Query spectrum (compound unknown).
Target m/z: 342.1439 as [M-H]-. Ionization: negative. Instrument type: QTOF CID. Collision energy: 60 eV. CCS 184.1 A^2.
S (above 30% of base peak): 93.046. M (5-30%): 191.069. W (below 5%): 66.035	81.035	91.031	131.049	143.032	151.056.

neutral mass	343.1508
precursor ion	C16H19F3N3O2-
formula	C16H20F3N3O2
rdbe	7
groups	amide; pyridine; trifluoromethyl
name	N-methyl-6-{2-[4-(trifluoromethyl)cyclohexyl]acetamido}pyridine-2-carboxamide
smiles	CNC(=O)c1cccc(NC(=O)CC2CCC(C(F)(F)F)CC2)n1
